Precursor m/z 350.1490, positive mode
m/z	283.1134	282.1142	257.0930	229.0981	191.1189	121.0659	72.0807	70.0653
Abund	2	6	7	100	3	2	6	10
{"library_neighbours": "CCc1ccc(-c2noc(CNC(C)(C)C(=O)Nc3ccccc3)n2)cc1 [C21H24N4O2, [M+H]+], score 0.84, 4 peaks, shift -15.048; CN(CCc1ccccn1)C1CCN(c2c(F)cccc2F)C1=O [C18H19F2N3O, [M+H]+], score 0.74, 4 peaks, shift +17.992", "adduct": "[M+H]+", "neutral_mass": "349.1426", "candidate_formulas": "C20H19N3O3 (-2.6 ppm), C18H18F3N3O (+4.4 ppm), C11H24N7O2PS (-9.3 ppm); 64 CHNOPSFCl formulas within 10 ppm", "formula": "C20H19N3O3", "precursor_ion": "C20H20N3O3+", "fragments": "257.0930 C14H13N2O3+, 229.0981 C13H13N2O2+, 191.1189 C11H15N2O+, 72.0807 C4H10N+, 70.0653 C4H8N+", "groups": "amide, benzene ring, pyrrolidine", "name": "1-[2-(1,2-benzoxazol-3-yl)acetyl]-N-phenylpyrrolidine-2-carboxamide", "smiles": "O=C(Nc1ccccc1)C1CCCN1C(=O)Cc1noc2ccccc12", "instrument": "Bruker timsTOF Pro 2", "collision_energy": "20 eV", "ccs": "182.9"}
